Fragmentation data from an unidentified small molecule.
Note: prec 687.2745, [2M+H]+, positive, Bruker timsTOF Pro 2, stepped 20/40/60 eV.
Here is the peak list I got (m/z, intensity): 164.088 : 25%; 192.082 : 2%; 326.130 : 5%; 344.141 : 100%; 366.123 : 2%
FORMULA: C18H18FN3O3
GROUPS: amide; lactam; methoxy; benzene ring; pyridine; aryl fluoride
SMILES: O=C1C(NC(=O)c2cc(OC)ccn2)CCCN1c1ccccc1F
